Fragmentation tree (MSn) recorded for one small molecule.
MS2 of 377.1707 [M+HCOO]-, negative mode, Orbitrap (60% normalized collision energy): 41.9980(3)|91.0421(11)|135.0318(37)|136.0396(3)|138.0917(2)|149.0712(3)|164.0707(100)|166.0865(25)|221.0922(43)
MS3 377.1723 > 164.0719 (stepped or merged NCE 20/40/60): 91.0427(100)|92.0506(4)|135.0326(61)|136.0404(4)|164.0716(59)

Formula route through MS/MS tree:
C19H25N2O6- -(C10H15NO4)-> C9H10NO2-
FORMULA	C18H24N2O4
SMILES	CCOC(=O)c1cccc(NC(=O)CNC(=O)C2CCCCC2)c1
